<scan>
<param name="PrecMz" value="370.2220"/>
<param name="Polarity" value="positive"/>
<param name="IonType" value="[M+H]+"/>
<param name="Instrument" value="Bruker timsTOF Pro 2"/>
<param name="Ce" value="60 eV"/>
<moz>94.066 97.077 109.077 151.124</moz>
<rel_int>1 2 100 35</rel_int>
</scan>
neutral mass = 369.2140
formula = C18H26F3N5
smiles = CCCn1nc(C)c(CNCC2CCc3nc(C(F)(F)F)cn3C2)c1C
